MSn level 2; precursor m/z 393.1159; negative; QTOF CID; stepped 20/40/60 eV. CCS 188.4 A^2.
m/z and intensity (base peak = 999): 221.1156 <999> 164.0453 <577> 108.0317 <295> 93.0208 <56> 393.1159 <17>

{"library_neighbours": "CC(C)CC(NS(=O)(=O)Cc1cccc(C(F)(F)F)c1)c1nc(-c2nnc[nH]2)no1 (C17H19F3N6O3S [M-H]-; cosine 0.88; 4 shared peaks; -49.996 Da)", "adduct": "[M-H]-", "neutral_mass": "394.1223", "candidate_formulas": "C26H19ClN2 (-1.3 ppm), C16H19FN6O3S (+2.1 ppm), C16H27O7PS (+4.2 ppm), C26H18O4 (+6.8 ppm), C12H22N6O7S (-9.9 ppm); 169 CHNOPSFCl formulas within 10 ppm", "formula": "C16H19FN6O3S", "smiles": "CC(C)(C)C(NS(=O)(=O)Cc1ccc(F)cc1)c1nc(-c2nnc[nH]2)no1"}
